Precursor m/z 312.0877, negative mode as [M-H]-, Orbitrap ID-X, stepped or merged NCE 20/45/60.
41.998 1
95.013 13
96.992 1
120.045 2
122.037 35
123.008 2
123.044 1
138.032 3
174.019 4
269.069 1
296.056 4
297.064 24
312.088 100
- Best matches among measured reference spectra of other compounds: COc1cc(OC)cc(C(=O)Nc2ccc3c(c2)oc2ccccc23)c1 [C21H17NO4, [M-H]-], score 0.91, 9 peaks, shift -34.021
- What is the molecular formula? C17H15NO5
- Major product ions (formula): 297.064 C16H11NO5-; 174.019 C9H4NO3-; 122.037 C7H6O2-
- rdbe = 11
- Proposed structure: COc1cc(OC)cc(C(=O)Nc2ccc3c(c2)COC3=O)c1
